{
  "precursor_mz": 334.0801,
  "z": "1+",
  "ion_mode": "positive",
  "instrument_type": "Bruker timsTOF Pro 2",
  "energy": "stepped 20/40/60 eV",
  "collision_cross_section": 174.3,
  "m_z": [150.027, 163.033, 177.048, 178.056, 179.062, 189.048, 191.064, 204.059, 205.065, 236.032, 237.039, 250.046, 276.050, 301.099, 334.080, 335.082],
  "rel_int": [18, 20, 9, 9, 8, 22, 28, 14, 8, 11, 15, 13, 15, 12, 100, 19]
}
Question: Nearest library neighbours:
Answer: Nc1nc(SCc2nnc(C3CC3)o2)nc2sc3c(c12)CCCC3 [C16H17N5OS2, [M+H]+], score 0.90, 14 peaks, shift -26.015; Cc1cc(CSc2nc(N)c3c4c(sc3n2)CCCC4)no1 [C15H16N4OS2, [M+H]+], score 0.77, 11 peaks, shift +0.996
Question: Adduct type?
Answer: [M+H]+
Question: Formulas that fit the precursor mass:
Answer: C14H15N5OS2 (+3.1 ppm), C12H12N7O3P (-3.3 ppm), C14H15F3NO3P (-4.0 ppm), C10H15ClF3N3O4 (+7.5 ppm), C14H18ClFNO3P (+9.4 ppm); 85 CHNOPSFCl formulas within 10 ppm
Question: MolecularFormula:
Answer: C14H15N5OS2
Question: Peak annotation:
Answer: 250.046 C11H12N3S2+, 236.032 C10H10N3S2+, 204.059 C10H10N3S+, 191.064 C10H11N2S+, 189.048 C10H9N2S+
Question: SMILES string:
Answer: Cc1nnc(CSc2nc(N)c3c4c(sc3n2)CCCC4)o1
